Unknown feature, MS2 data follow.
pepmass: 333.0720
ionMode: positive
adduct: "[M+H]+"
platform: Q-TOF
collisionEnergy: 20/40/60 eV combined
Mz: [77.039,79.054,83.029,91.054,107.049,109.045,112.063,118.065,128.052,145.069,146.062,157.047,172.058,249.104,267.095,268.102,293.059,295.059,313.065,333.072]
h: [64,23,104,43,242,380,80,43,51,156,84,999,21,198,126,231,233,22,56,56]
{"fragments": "293.059 C13H13N2O4S+, 157.047 C8H7F2O+, 112.063 C5H8N2O+, 109.045 C7H6F+, 107.049 C7H7O+", "diagnostic_ions": "91.054 = benzyl/tropylium; 77.039 = phenyl", "formula": "C13H14F2N2O4S", "rdbe": "7", "smiles": "CCc1nnc(CS(=O)(=O)Cc2cccc(OC(F)F)c2)o1"}
